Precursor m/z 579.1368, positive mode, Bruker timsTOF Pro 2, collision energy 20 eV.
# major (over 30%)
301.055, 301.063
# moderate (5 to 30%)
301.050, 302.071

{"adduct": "[2M+Na]+", "neutral_mass": "278.0725", "formula": "C13H14N2O3S"}
